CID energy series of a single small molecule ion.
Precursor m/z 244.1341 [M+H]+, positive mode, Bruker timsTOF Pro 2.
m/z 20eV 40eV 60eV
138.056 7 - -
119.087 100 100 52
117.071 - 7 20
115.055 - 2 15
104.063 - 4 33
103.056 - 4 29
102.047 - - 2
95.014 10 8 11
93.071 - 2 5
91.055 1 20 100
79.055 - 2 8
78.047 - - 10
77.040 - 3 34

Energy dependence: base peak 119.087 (C9H11+) at low CE -> 91.055 (C7H7+) at high CE.
- Major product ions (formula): 119.087 C9H11+; 117.071 C9H9+; 115.055 C9H7+; 104.063 C8H8+; 103.056 C8H7+; 95.014 C5H3O2+; 91.055 C7H7+; 77.040 C6H5+
- What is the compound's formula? C15H17NO2
- Structure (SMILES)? Cc1ccc(CN(C)C(=O)c2ccco2)c(C)c1
